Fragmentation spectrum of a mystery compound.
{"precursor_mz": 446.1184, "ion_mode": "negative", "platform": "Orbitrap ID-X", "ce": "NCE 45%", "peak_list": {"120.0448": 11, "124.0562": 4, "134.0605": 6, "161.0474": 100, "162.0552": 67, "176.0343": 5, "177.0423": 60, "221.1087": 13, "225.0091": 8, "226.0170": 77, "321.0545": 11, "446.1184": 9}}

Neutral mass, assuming [M-H]-: 446.1184 + 1.0073 = 447.1257 Da.
132 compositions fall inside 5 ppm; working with C21H22FN3O5S (-1.7 ppm; RDBE 12).
Identify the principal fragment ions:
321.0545 C14H13N2O5S-, loss of C7H8FN
226.0170 C9H8NO4S-, loss of C12H13FN2O
162.0552 C9H8NO2-, loss of C12H13FN2O3S
161.0474 C9H7NO2-, loss of C12H14FN2O3S
134.0605 C8H8NO-, loss of C13H13FN2O4S
124.0562 C7H7FN-, loss of C14H14N2O5S
120.0448 C7H6NO-, loss of C14H15FN2O4S
Substructure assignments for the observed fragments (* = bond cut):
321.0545 *C(=O)C1CCCN1S(=O)(=O)c1cc2c(cc1C)NC(=O)CO2
226.0170 *S(=O)(=O)c1cc2c(cc1C)NC(=O)CO2
162.0552 *c1cc2c(cc1C)NC(=O)CO2
161.0474 *c1cc2c(cc1C)NC(=O)CO2
In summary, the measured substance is Cc1ccc(NC(=O)C2CCCN2S(=O)(=O)c2cc3c(cc2C)NC(=O)CO3)cc1F, of composition C21H22FN3O5S.
